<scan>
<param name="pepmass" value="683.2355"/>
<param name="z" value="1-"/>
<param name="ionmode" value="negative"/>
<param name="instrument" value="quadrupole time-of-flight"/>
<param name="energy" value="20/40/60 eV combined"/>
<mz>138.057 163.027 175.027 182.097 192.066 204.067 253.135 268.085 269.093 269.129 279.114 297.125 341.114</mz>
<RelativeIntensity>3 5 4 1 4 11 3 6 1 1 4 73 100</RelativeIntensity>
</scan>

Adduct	[2M-H]-
Formula	C18H18N2O5
Rdbe	11
Smiles	CCN(C(=O)c1ccc(C(=O)O)o1)C1CCN(c2ccccc2)C1=O
Name	5-[ethyl(2-oxo-1-phenylpyrrolidin-3-yl)carbamoyl]furan-2-carboxylic acid
